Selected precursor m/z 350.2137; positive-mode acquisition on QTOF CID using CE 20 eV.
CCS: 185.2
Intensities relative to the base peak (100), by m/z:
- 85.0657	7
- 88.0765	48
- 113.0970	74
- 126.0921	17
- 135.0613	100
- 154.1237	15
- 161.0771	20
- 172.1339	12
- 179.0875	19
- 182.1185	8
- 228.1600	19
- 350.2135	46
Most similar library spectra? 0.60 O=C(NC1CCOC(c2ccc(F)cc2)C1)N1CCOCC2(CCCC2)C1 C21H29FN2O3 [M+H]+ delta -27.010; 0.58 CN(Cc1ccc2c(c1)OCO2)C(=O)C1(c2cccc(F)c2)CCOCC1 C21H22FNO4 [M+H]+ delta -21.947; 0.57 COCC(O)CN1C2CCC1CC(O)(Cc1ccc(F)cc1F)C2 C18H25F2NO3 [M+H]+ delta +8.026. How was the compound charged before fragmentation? [M+H]+. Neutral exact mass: 349.2053. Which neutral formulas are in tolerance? C20H28FNO3 (+3.2 ppm), C18H30F3NS (+3.8 ppm), C23H27NO2 (+6.4 ppm), C15H26F3N5O (-7.2 ppm); 22 CHNOPSFCl formulas within 10 ppm. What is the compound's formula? C20H28FNO3. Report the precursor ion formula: C20H29FNO3+. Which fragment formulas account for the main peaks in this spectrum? 135.0613 C9H8F+, 113.0970 C7H13O+, 88.0765 C4H10NO+. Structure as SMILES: CCOC1(C(=O)N(C)C2CCOC(c3ccc(F)cc3)C2)CCCC1. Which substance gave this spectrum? 1-ethoxy-N-[2-(4-fluorophenyl)oxan-4-yl]-N-methylcyclopentane-1-carboxamide.
